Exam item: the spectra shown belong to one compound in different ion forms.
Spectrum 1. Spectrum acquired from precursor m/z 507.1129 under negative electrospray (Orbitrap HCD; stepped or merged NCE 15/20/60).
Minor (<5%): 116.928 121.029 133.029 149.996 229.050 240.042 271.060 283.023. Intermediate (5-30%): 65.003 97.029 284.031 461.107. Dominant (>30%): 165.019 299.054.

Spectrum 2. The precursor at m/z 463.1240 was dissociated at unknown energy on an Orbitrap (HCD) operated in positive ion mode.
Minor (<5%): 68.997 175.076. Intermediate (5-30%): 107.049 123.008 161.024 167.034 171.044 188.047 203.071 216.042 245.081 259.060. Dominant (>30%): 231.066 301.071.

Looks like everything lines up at 462.1147 from 507.1129 as [M+HCOO]-, 462.1167 from 463.1240 as [M+H]+ neutral.
{"formula": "C22H22O11", "fragments": "from the [M+H]+ precursor, 301.071 C16H13O6+; 216.042 C12H8O4+; 167.034 C8H7O4+; 161.024 C9H5O3+; 123.008 C6H3O3+", "class": "O-methylated isoflavonoids", "smiles": "c12cc(OC)cc(O)c1c(=O)c(-c1ccc(O)cc1OC1OC(CO)C(O)C(O)C1O)co2"}
